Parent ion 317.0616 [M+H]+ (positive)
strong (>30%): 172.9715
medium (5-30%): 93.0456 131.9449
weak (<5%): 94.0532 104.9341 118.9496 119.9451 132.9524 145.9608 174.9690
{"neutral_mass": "316.0535", "formula": "C11H17BrN4O2", "rdbe": "5", "groups": "amide, methoxy, tertiary amine, pyrrolidine, pyrazole, aryl bromide", "smiles": "COC1CC(C(N)=O)N(Cc2c(Br)cnn2C)C1", "name": "(2S,4S)-1-[(4-bromo-1-methyl-1H-pyrazol-5-yl)methyl]-4-methoxypyrrolidine-2-carboxamide", "instrument": "Bruker timsTOF Pro 2", "collision_energy": "60 eV", "ccs": "158.2"}
